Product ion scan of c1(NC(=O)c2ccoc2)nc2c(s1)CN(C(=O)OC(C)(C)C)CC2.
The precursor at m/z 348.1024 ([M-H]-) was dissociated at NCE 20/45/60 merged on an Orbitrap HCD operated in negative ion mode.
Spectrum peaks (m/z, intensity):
tall, >30%: 219.023,248.049,348.103
medium, 5-30%: 125.017,135.019,150.997,177.996,191.028
